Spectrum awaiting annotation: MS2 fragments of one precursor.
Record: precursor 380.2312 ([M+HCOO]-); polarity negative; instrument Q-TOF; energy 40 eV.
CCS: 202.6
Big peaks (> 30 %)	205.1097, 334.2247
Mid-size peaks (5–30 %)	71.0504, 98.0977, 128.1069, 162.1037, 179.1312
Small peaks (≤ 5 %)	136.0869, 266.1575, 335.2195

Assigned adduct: [M+HCOO]-. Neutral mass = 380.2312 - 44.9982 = 335.2330 Da.
Accurate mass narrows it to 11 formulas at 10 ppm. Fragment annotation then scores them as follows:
C15H34N3O3P -2.3 ppm, 92%
C17H29N5O2 +2.6 ppm, 99%
C16H34ClN3O2 -2.9 ppm, 92%
C17H37NOS2 +4.0 ppm, 85%
C16H33NO6 +6.6 ppm, 85%
Fragment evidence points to C17H29N5O2; deviation +2.6 ppm, 6 rings plus double bonds.
Consistent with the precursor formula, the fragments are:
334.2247 C17H28N5O2-, loss of formic acid from the adduct (CH2O2)
205.1097 C10H13N4O-, loss of C8H17NO3
179.1312 C9H15N4-, loss of C9H15NO4
162.1037 C9H12N3-, loss of C9H18N2O4
128.1069 C7H14NO-, loss of C11H16N4O3
98.0977 C6H12N-, loss of C12H18N4O4
71.0504 C4H7O-, loss of C14H23N5O3
Putative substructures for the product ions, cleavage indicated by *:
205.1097 *C(=O)NC1CCc2nc(C(C)C)nn2C1
179.1312 *NC1CCc2nc(C(C)C)nn2C1
162.1037 *C1CCc2nc(C(C)C)nn2C1
128.1069 *N1CCOC(C)(CC)C1
Correct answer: CCC1(C)CN(C(=O)NC2CCc3nc(C(C)C)nn3C2)CCO1 with formula C17H29N5O2
